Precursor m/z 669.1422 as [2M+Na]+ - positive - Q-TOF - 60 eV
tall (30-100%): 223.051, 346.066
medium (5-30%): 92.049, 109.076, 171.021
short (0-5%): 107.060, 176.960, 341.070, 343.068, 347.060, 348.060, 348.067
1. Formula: C14H17N3O2S2
2. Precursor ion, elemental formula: C28H34N6NaO4S4+
3. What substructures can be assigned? amide; thioether; thiophene
4. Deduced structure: CCN(C(=O)CSc1nnc(Cc2cccs2)o1)C1CC1
